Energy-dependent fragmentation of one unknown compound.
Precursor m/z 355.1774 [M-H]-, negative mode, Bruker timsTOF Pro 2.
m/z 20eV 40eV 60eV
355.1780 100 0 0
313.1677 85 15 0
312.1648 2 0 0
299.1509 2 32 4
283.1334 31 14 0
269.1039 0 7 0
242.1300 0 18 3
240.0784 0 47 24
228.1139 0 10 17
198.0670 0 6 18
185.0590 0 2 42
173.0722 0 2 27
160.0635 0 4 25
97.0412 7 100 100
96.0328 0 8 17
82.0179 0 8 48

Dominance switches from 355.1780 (C19H23N4O3-) to 97.0412 (C4H5N2O-) across the collision energy range.
Identify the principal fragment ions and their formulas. 313.1677 C17H21N4O2-, 299.1509 C16H19N4O2-, 242.1300 C14H16N3O-, 240.0784 C13H10N3O2-, 228.1139 C13H14N3O-, 198.0670 C11H8N3O-, 173.0722 C10H9N2O-, 160.0635 C9H8N2O-. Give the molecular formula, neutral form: C19H24N4O3. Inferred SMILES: CCCN1C(=O)CCc2cc(NC(C)C(=O)Nc3cc(C)on3)ccc21.
